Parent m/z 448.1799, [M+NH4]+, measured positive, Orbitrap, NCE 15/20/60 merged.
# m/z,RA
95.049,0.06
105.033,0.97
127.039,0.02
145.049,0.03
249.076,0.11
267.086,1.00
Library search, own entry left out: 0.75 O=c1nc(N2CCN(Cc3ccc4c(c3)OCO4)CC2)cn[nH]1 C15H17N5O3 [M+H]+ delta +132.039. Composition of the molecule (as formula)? C19H26O11. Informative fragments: 105.033 = benzoyl. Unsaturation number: 7. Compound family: Organooxygen compounds / Carbohydrates and carbohydrate conjugates. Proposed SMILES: O=C(OCC1OC(OC2COC(CO)C(O)C2O)C(O)C(O)C1O)c1ccccc1.
